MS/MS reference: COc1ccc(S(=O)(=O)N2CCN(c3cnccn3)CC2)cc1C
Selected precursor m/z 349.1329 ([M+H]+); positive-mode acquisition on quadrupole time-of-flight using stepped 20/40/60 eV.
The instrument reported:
- tall (> 30 %): 349.1333 [C16H21N4O3S+] 185.0273 [C8H9O3S+]
- medium (5–30 %): 163.0986 [C8H11N4+] 149.0740 137.0606 136.0877 [C7H10N3+] 123.0795 [C8H11O+] 122.0718 [C6H8N3+] 121.0656 [C8H9O+] 120.0563 [C6H6N3+] 109.0643 [C7H9O+] 108.0563 [C5H6N3+] 96.0562 [C4H6N3+] 91.0549 [C7H7+] 81.0449 [C4H5N2+] 77.0388 [C6H5+] 68.0497 [C4H6N+]
- short (≤ 5 %): 95.0610 95.0482 80.0372 [C4H4N2+]
Ion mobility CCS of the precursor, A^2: 183.6
